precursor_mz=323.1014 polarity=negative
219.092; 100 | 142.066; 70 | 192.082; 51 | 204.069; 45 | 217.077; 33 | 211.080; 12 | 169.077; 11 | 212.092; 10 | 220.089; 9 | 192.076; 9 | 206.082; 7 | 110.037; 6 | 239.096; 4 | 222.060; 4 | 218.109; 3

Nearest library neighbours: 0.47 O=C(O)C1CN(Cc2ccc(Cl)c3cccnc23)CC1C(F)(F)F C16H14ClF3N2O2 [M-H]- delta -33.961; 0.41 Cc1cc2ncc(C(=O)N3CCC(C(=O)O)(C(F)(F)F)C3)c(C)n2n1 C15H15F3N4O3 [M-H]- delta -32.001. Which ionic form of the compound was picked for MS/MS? [M-H]-. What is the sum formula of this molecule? C16H15F3N2O2. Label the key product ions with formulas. 219.092 C15H11N2-; 192.082 C14H10N-; 142.066 C10H8N-. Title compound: (3S,4S)-1-[(quinolin-8-yl)methyl]-4-(trifluoromethyl)pyrrolidine-3-carboxylic acid. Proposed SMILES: O=C(O)C1CN(Cc2cccc3cccnc23)CC1C(F)(F)F. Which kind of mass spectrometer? Bruker timsTOF Pro 2. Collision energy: 40 eV. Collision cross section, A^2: 196.8.
